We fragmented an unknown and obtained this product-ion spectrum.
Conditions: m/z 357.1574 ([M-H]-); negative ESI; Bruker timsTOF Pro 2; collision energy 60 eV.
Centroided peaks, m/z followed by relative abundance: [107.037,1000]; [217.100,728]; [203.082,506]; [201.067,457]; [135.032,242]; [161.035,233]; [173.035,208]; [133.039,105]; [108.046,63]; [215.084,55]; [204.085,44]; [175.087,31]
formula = C18H22N4O4
smiles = Cc1nc(O)ccc1C(=O)N1CCCCC1c1nnc(C2CCCO2)o1
